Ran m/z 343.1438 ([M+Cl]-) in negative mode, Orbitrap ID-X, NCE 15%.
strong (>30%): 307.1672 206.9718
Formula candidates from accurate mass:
C13H25FN2O5 (-1.1 ppm), C17H20N6 (-1.8 ppm), C14H26F2N2OS (+3.3 ppm); 11 CHNOPSFCl formulas within 5 ppm
Predicted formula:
C17H20N6
Can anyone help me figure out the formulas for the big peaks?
307.1672 C17H19N6-
Connectivity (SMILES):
C(c1nc2ccccc2[nH]1)N1CCN(c2ccnc(C)n2)CC1
